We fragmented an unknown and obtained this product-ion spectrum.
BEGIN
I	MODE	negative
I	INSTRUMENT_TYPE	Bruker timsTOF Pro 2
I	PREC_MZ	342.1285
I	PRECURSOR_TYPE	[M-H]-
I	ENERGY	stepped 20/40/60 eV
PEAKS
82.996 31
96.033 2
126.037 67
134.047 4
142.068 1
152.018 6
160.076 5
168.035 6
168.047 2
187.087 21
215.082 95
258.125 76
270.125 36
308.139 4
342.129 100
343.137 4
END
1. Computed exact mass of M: 343.1354
2. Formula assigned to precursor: C18H20N3O2S-
3. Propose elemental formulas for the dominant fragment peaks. 258.125 C14H16N3O2-, 215.082 C12H11N2O2-, 187.087 C11H11N2O-, 126.037 C6H8NS-, 82.996 C4H3S-
4. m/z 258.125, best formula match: C14H16N3O2-
5. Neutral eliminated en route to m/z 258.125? C4H4S
6. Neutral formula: C18H21N3O2S
7. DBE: 10
8. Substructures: lactam, urea, benzene ring, thiophene
9. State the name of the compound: 1-{[3-(2-oxopyrrolidin-1-yl)phenyl]methyl}-3-[1-(thiophen-2-yl)ethyl]urea
10. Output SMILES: N(C(=O)NCc1cccc(N2CCCC2=O)c1)C(C)c1cccs1
